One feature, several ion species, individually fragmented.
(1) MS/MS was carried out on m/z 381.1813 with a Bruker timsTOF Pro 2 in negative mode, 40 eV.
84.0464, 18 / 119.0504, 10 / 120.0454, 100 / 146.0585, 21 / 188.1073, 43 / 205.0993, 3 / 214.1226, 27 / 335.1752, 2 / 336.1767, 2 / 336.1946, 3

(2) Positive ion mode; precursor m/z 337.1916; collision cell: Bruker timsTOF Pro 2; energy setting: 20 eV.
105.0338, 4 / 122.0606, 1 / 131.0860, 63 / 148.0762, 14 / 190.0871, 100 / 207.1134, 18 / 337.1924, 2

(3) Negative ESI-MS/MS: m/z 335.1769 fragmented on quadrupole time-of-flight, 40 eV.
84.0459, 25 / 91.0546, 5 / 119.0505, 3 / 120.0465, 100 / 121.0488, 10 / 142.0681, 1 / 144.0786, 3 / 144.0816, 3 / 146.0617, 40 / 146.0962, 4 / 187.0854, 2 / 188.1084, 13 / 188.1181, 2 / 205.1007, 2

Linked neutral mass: 336.1831 from 381.1813 as [M+HCOO]-; 336.1843 from 337.1916 as [M+H]+; 336.1842 from 335.1769 as [M-H]-
Deduce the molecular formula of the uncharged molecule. C21H24N2O2
Fragment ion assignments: from the [M+H]+ precursor, 207.1134 C11H15N2O2+, 190.0871 C11H12NO2+, 148.0762 C9H10NO+, 131.0860 C10H11+, 105.0338 C7H5O+
Proposed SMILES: c1ccccc1C(=O)NC(C)CC(=O)NC1CCCc2ccccc21
